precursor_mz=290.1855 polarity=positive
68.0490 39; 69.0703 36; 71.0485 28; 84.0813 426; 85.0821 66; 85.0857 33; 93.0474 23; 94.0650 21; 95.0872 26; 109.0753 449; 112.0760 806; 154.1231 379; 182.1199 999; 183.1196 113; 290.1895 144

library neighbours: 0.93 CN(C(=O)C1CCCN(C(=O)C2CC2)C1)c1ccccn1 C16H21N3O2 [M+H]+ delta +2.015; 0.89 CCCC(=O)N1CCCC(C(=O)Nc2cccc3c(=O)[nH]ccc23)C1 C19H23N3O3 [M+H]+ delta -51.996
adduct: [M+H]+
formula: C16H23N3O2
diagnostic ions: 84.0813 = tetrahydropyridinium (piperidine type)
smiles: CC(C)C(=O)N1CCCC(C(=O)N(C)c2ccccn2)C1
name: N-methyl-1-(2-methylpropanoyl)-N-(pyridin-2-yl)piperidine-3-carboxamide
instrument: Bruker timsTOF Pro 2
collision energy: 20/40/60 eV combined
ccs: 161.5
